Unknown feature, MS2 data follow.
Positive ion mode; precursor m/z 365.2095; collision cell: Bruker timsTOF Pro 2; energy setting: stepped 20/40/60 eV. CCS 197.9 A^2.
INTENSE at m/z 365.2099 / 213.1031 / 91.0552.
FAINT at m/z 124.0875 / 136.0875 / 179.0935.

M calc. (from [M+H]+): 365.2095 - 1.0073 = 364.2022 Da
Formula: C20H24N6O, +2.9 ppm, RDBE 12 (one of 41 candidates at 10 ppm).
Identify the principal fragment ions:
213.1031 C13H13N2O+, loss of C7H12N4
136.0875 C7H10N3+, loss of C13H15N3O
124.0875 C6H10N3+, loss of C14H15N3O
91.0552 C7H7+, loss of C13H18N6O; benzyl/tropylium
Cleaved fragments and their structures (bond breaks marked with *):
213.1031 *C(=O)c1cnn(Cc2ccccc2)c1CC
136.0875 *Cc1nnc2n1CCCC2
124.0875 *c1nnc2n1CCCC2
91.0552 *Cc1ccccc1
Record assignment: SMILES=CCc1c(C(=O)NCc2nnc3n2CCCC3)cnn1Cc1ccccc1; formula=C20H24N6O
